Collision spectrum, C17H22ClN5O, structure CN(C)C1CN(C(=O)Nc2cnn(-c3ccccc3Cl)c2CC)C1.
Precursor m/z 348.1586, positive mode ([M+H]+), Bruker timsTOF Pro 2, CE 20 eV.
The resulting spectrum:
strong (>30%): 248.0588 [C12H11ClN3O+] 348.1599 [C17H23ClN5O+]
medium (5-30%): 84.0818 [C5H10N+] 101.1082 [C5H13N2+] 127.0876 [C6H11N2O+]
weak (<5%): 303.1012 [C15H16ClN4O+]
